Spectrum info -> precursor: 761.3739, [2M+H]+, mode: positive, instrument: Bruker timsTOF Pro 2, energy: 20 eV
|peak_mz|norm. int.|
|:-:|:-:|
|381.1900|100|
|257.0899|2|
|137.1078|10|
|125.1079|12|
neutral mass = 380.1824
formula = C19H23F3N4O
smiles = c1ccc(N2CCC(NCc3cnn(C(C)(C)C)c3)C2=O)c(C(F)(F)F)c1
name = 3-{[(1-tert-butyl-1H-pyrazol-4-yl)methyl]amino}-1-[2-(trifluoromethyl)phenyl]pyrrolidin-2-one
